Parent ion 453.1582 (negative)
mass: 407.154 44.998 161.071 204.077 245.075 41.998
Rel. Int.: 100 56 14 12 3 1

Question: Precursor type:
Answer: [M+HCOO]-
Question: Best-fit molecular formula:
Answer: C22H24N4O2S
Question: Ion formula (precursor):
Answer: C23H25N4O4S-
Question: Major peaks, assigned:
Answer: 407.154 C22H23N4O2S-, 204.077 C10H10N3O2-, 161.071 C9H9N2O-
Question: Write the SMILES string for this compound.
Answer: O=C(NCCC(=O)NCc1cccnc1)c1csc(-c2ccc(C(C)C)cc2)n1
Question: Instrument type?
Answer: Orbitrap ID-X
Question: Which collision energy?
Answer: 20% (normalized)
